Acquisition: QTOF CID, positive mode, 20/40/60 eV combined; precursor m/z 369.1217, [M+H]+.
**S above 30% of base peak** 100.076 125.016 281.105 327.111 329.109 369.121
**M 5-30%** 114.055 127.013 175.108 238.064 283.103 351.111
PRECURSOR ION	C17H22ClN2O5+
DIAGNOSTIC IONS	125.016 = chlorobenzyl, 100.076 = methylene-morpholinium
FORMULA	C17H21ClN2O5
NAME	2-[N-({4-[2-(3-chlorophenyl)acetyl]morpholin-2-yl}methyl)acetamido]acetic acid
SMILES	CC(=O)N(CC(=O)O)CC1CN(C(=O)Cc2cccc(Cl)c2)CCO1
